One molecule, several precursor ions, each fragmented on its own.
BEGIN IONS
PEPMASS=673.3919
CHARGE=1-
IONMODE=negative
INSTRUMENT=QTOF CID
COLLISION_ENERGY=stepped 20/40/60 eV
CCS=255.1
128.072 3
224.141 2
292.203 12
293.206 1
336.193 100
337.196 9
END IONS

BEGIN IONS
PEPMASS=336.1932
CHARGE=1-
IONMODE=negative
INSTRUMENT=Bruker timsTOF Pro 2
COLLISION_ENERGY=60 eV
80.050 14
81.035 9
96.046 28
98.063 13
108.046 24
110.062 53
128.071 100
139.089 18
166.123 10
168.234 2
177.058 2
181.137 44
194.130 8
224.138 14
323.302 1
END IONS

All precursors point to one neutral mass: 337.1996 from 673.3919 as [2M-H]-; 337.2005 from 336.1932 as [M-H]-.
Molecular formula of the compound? C17H27N3O4. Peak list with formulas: from the [2M-H]- precursor, 336.193 C17H26N3O4-, 292.203 C16H26N3O2-. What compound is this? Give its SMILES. CC1(C(=O)O)CCN(C(=O)C2CCCN(C(=O)N3CCCC3)C2)C1.
